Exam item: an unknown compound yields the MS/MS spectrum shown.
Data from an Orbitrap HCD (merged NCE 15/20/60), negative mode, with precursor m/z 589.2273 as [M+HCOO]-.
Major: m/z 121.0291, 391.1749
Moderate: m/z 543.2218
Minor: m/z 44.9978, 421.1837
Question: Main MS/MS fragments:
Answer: 543.2218 C29H35O10-; 391.1749 C21H27O7-; 121.0291 C7H5O2-
Question: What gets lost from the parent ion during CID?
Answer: CH2O2 (formic acid from the adduct) to 543.2218
Question: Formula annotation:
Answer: C29H36O10
Question: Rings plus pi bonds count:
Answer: 12
Question: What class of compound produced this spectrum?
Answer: Diterpenoids
Question: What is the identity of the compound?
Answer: 10-Deacetylbaccatin III
Question: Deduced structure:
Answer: CC1(C)C2=C(C)C(O)CC1(O)C(OC(=O)c1ccccc1)C1C3(OC(C)=O)COC3CC(O)C1(C)C(=O)C2O
